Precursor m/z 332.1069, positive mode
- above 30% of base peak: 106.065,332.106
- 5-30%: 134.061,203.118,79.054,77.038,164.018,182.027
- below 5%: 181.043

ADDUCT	[M+H]+
CANDIDATE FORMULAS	C11H20F2NO6P (0.0 ppm), C8H19ClFN7O2S (+0.8 ppm), C16H17N3O3S (+1.7 ppm), C16H20ClF2NS (+7.0 ppm), C9H17F3N5O3P (-7.5 ppm); 67 CHNOPSFCl formulas within 10 ppm
FORMULA	C16H17N3O3S
SMILES	Cc1cnc(C(=O)N2CCCC2c2nc(C(=O)O)cs2)c(C)c1
INSTRUMENT	Bruker timsTOF Pro 2
COLLISION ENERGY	20/40/60 eV combined
CCS	169.9
